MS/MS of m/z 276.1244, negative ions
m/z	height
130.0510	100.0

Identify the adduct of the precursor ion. [M-H]-
What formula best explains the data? C15H19NO4
Assign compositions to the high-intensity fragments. 130.0510 C5H8NO3-
Note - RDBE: 7
Canonical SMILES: Cc1ccc(C)c(CC(=O)N2CCOC(C(=O)O)C2)c1
MS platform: Bruker timsTOF Pro 2
CE: 40 eV
Collision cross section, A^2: 168.1
